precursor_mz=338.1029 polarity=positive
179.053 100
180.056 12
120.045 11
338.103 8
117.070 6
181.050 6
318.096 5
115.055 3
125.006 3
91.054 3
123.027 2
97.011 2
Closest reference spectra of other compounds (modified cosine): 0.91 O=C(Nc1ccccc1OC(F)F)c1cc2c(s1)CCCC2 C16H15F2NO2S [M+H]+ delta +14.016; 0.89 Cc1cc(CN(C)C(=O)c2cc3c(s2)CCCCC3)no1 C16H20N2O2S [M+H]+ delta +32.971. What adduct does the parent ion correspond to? [M+H]+. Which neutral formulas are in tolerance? C10H17FN5O5P (+1.5 ppm), C17H17F2NO2S (+2.4 ppm), C12H18ClF2N5S (+5.0 ppm), C11H18Cl2FN7 (-8.5 ppm); 79 CHNOPSFCl formulas within 10 ppm. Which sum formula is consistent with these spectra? C17H17F2NO2S. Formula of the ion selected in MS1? C17H18F2NO2S+. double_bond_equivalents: 9. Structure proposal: O=C(Nc1ccccc1OC(F)F)c1cc2c(s1)CCCCC2. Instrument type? Bruker timsTOF Pro 2. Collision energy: stepped 20/40/60 eV. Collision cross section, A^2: 176.1.
